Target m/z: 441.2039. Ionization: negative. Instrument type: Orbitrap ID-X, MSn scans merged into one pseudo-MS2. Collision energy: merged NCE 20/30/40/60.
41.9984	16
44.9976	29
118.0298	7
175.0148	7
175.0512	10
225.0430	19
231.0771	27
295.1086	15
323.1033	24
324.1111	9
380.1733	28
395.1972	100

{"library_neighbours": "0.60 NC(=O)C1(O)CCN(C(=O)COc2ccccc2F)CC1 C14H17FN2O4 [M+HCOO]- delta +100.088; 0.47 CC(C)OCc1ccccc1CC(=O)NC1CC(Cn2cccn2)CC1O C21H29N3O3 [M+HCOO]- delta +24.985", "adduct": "[M+HCOO]-", "candidate_formulas": "C16H34ClN4O3P (0.0 ppm), C23H28N2O4 (+2.0 ppm), C21H33O5P (-2.2 ppm), C21H33FN2S2 (-3.1 ppm), C11H28F4N8OS (+3.5 ppm); 35 CHNOPSFCl formulas within 5 ppm", "formula": "C23H28N2O4", "fragments": "395.1972 C23H27N2O4-; 380.1733 C22H24N2O4-; 324.1111 C18H16N2O4-; 323.1033 C18H15N2O4-; 295.1086 C17H15N2O3-; 231.0771 C12H11N2O3-; 175.0512 C9H7N2O2-; 41.9984 CNO-", "neutral_losses": "CH2O2 (formic acid from the adduct) to 395.1972", "smiles": "CCCCOc1ccc(C(=O)Nc2ccc(OC)c(N3CCCCC3=O)c2)cc1"}
